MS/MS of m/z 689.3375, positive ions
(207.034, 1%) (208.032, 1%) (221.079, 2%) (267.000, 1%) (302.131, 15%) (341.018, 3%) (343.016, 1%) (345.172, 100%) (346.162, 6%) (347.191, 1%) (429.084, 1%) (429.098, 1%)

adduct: [2M+H]+
formula: C18H21FN4O2
precursor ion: C36H43F2N8O4+
fragments: 345.172 C18H22FN4O2+
smiles: CN1CC(C(=O)N2CCC(c3nc4c(F)cccc4[nH]3)CC2)CC1=O
instrument: Bruker timsTOF Pro 2
collision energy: 40 eV
ccs: 238.3
